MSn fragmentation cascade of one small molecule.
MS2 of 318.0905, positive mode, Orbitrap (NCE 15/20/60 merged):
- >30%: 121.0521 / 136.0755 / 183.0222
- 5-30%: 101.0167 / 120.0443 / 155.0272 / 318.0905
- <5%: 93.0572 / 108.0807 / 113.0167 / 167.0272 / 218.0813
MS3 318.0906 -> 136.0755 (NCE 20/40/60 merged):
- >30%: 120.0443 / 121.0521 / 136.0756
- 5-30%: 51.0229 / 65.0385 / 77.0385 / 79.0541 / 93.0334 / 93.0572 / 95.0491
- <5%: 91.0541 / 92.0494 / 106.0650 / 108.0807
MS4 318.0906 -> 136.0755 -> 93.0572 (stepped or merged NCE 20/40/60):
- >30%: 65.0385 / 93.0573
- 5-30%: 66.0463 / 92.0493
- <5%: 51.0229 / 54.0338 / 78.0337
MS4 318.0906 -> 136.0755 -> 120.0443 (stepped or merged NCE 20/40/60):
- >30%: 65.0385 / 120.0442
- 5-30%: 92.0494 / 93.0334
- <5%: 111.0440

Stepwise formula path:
C15H16N3O3S+ -(C7H6N2O2S)-> C8H10NO+ -(C2H3O)-> C6H7N+
C15H16N3O3S+ -(C7H6N2O2S)-> C8H10NO+ -(CH4)-> C7H6NO+
1. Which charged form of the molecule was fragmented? [M+H]+
2. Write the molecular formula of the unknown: C15H15N3O3S
3. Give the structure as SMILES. N(C(=O)C1CC(=O)N(c2ccccc2OC)C1)c1nccs1
